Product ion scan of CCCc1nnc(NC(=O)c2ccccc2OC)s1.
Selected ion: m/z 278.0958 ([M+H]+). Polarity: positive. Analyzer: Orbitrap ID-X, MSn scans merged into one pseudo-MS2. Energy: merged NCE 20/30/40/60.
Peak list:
(51.0229,19)
(53.0386,4)
(54.0464,3)
(63.0229,10)
(64.0307,6)
(77.0386,13)
(79.0543,5)
(92.0257,32)
(95.0492,48)
(105.0337,2)
(105.0448,7)
(135.0439,100)
(278.0960,19)
